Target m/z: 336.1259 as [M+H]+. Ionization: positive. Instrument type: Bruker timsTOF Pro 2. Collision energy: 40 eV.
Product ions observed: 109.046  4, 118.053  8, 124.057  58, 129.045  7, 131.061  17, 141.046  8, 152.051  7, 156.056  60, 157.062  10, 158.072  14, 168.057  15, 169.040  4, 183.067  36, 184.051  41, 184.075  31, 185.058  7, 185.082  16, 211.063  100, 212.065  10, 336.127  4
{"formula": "C18H14FN5O", "groups": "amide, nitrile, benzene ring, pyrazole, aryl fluoride", "smiles": "Cc1cc(F)ccc1NC(=O)c1ccc(-n2ncc(C#N)c2N)cc1", "name": "4-(5-amino-4-cyano-1H-pyrazol-1-yl)-N-(4-fluoro-2-methylphenyl)benzamide"}
